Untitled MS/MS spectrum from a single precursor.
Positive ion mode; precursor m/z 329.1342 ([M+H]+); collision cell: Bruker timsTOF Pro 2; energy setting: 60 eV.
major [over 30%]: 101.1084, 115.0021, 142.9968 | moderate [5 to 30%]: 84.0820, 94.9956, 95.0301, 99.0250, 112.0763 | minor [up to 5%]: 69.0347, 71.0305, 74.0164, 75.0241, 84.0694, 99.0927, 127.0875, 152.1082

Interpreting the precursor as [M+H]+ gives M = 329.1342 - 1.0073, i.e. 328.1269 Da.
Got 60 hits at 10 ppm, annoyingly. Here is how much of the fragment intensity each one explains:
C12H22F2N2O4S +0.3 ppm, 57%
C8H21FN8OS2 +1.7 ppm, 57%
C9H21ClN6O5 +2.2 ppm, 58%
C15H21FN2O3S +3.8 ppm, 100%
C13H18F2N6S -3.8 ppm, 92%
Anyone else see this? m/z 69.0347 fits C4H5O+ from C15H21FN2O3S but nothing from C13H18F2N6S.
Formula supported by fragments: C15H21FN2O3S, +3.8 ppm, RDBE 6.
MS2 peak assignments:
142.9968 C6H4FOS+, loss of C9H18N2O2
115.0021 C5H4FS+, loss of C10H18N2O3
112.0763 C6H10NO+, loss of C9H12FNO2S
101.1084 C5H13N2+, loss of C10H9FO3S
95.0301 C6H4F+, loss of C9H18N2O3S
94.9956 C5H3S+, loss of C10H19FN2O3
84.0820 C5H10N+, loss of C10H12FNO3S
Possible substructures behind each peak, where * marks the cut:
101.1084 *N1CCNC(C)C1
95.0301 *c1ccc(F)cc1
84.0820 *CCNC(C)C*
Output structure CC1CN(C(=O)CC(C)S(=O)(=O)c2ccc(F)cc2)CCN1, formula C15H21FN2O3S.
